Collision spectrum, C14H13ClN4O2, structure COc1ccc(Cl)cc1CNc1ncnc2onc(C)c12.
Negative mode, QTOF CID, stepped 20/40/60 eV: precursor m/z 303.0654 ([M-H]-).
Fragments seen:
148.0388 77
161.0467 22 C7H5N4O-
203.0014 37
252.0638 18 C13H8N4O2-
256.0153 23
271.0382 22 C13H8ClN4O-
287.0337 38 C13H8ClN4O2-
303.0654 100 C14H12ClN4O2-
